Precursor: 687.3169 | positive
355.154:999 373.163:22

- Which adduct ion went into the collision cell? [2M+Na]+
- Mass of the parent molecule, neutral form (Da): 332.1637
- Neutral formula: C20H20N4O
- Any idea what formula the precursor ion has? C40H40N8NaO2+
- Which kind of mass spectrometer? Bruker timsTOF Pro 2
- Collision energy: 40 eV
- Collision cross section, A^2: 267.1
